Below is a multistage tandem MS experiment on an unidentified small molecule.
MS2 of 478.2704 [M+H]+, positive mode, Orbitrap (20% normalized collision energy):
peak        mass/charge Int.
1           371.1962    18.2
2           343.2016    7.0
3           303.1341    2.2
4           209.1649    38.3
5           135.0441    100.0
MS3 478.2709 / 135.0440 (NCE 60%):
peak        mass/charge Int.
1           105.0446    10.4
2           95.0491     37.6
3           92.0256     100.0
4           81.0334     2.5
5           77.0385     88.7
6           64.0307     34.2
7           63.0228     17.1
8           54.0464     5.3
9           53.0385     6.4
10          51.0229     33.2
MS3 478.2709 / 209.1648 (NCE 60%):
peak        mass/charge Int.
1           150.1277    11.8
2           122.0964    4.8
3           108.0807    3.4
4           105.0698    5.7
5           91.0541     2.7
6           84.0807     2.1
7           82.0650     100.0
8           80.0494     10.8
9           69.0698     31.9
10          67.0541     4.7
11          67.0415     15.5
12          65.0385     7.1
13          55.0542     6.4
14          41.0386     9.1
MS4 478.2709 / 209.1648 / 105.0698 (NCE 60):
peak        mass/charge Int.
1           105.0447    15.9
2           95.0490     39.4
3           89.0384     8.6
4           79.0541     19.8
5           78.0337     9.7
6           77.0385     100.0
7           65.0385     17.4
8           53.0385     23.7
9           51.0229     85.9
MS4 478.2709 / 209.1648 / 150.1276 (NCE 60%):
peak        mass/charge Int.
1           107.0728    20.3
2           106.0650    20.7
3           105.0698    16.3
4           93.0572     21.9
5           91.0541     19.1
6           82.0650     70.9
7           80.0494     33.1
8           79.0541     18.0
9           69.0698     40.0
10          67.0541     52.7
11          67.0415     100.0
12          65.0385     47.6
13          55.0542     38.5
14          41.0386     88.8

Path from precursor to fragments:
C28H36N3O4+, minus C20H29N3O2 gives C8H7O2+
C28H36N3O4+, minus C16H15NO3 gives C12H21N2O+, minus C2H5NO gives C10H16N+
- Anyone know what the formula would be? C28H35N3O4
- Write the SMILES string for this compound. COc1ccc(C(=O)N(C2CCCC2)C2(C(=O)NCc3ccccc3)CCN(C(C)=O)CC2)cc1
- Name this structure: 1-ACETYL-N-BENZYL-4-(N-CYCLOPENTYL4-METHOXYBENZAMIDO)PIPERIDINE-4-CARBOXAMIDE
